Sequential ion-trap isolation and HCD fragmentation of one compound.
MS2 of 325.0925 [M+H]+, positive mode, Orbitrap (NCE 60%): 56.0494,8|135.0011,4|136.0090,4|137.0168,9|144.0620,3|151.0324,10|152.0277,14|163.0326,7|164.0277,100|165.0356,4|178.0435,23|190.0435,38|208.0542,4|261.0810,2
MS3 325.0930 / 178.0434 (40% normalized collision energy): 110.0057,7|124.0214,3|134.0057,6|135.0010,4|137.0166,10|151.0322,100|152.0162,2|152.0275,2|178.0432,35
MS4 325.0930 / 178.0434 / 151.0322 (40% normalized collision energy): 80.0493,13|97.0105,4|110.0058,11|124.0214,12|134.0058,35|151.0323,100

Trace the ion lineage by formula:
C14H15F2N4OS+, minus C6H7F2NO gives C8H8N3S+, minus CHN gives C7H7N2S+
Which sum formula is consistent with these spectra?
C14H14F2N4OS
Report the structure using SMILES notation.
O=C(NC1CN(c2ncnc3ccsc23)C1)C1CC(F)(F)C1
